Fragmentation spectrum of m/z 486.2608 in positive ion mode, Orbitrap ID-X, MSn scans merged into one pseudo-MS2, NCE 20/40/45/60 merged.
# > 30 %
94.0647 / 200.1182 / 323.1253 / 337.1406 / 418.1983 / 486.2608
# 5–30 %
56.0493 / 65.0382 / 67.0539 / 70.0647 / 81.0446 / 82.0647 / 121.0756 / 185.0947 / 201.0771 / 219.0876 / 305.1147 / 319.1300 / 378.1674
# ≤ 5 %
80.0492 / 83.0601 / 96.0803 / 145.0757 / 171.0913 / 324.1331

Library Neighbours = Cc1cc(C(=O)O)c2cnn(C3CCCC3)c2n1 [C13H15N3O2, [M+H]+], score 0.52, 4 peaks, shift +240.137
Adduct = [M+H]+
Formula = C27H31N7O2
Precursor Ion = C27H32N7O2+
Smiles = c1nc(Nc2ncc3c(C)c(C(C)=O)c(=O)n(C4CCCC4)c3n2)ccc1N1CCN(CC#C)CC1
Name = Palbociclib-propargyl
